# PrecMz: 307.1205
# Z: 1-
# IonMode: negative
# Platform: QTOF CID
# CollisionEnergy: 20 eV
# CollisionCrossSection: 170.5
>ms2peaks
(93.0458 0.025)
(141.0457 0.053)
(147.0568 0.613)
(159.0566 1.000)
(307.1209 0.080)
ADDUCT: [M-H]-
FORMULA: C17H16N4O2
SMILES: O=C(CCNC(=O)c1cccc2cc[nH]c12)Nc1ccncc1
